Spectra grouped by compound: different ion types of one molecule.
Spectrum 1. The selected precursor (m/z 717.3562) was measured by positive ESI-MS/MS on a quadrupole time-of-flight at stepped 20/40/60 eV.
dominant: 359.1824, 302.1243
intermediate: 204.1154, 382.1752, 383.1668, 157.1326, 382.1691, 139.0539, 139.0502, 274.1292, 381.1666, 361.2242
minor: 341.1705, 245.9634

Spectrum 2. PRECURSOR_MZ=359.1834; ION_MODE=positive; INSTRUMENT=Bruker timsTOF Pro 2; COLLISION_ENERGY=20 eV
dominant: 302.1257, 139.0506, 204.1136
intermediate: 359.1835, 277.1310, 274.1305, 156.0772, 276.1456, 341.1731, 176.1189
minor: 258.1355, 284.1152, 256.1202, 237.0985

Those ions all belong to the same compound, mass 358.1745 from 717.3562 as [2M+H]+, 358.1761 from 359.1834 as [M+H]+.
FORMULA: C17H22N6O3
FRAGMENTS: from the [2M+H]+ precursor, 359.1824 C17H23N6O3+; 302.1243 C14H16N5O3+; 274.1292 C13H16N5O2+; 139.0502 C6H7N2O2+
SMILES: C1(NC(=O)c2cc(OC)n(C)n2)CC(=O)N(C2CC2)C1c1ccnn1C
